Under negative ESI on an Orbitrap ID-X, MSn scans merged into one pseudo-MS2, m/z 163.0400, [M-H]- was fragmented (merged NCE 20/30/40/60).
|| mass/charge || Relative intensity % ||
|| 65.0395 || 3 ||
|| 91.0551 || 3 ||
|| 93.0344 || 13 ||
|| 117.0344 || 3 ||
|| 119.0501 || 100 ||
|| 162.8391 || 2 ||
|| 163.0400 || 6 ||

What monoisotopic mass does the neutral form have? 164.0473. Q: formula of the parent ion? C9H7O3-. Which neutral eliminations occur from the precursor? CO2 (carbon dioxide) to 119.0501; CH2O2 (formic acid (or H2O + CO)) to 117.0344. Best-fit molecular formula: C9H8O3. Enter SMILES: O=C(O)C=Cc1ccc(O)cc1. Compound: p-coumaric acid.
